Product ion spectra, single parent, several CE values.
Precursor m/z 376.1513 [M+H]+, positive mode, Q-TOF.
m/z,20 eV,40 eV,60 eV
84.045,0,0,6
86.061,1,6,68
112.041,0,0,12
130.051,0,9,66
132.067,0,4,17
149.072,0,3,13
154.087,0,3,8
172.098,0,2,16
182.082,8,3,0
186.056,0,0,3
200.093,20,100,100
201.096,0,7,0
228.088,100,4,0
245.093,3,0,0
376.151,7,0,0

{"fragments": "200.093 C9H14NO4+, 172.098 C8H14NO3+, 149.072 C8H9N2O+, 132.067 C5H10NO3+, 130.051 C5H8NO3+, 112.041 C5H6NO2+, 86.061 C4H8NO+", "formula": "C18H21N3O6", "smiles": "COc1ccc(-c2noc(CCCC(=O)N3CCOC(C(=O)O)C3)n2)cc1"}
